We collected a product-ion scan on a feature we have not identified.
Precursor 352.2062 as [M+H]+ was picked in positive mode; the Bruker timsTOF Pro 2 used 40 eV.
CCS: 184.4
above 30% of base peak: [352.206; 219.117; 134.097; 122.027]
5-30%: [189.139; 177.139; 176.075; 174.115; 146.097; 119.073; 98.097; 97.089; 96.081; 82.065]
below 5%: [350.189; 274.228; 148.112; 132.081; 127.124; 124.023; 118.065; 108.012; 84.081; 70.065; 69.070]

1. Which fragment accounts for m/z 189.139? C12H17N2+
2. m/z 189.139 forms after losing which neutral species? C6H13NO2S
3. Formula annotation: C18H29N3O2S
4. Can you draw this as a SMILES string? Cc1ccccc1N1CCN(CC2CCCN(S(C)(=O)=O)C2)CC1
5. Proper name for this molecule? 1-[(1-methanesulfonylpiperidin-3-yl)methyl]-4-(2-methylphenyl)piperazine
